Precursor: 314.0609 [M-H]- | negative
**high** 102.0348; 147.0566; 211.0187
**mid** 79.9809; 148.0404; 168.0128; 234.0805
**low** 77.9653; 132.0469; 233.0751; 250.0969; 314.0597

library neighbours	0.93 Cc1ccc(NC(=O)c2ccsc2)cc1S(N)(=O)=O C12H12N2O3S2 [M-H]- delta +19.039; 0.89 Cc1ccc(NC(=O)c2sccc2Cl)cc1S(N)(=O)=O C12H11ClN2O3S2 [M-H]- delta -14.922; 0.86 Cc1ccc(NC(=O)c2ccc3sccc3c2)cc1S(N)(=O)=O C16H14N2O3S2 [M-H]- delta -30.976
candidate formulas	C15H13N3O3S (+1.3 ppm), C12H11F6NO2 (-3.9 ppm), C13H18NO4PS (-3.9 ppm); 62 CHNOPSFCl formulas within 10 ppm
formula	C15H13N3O3S
precursor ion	C15H12N3O3S-
smiles	Cc1ccc(NC(=O)c2cccc(C#N)c2)cc1S(N)(=O)=O
instrument	Bruker timsTOF Pro 2
collision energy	40 eV
ccs	174.1
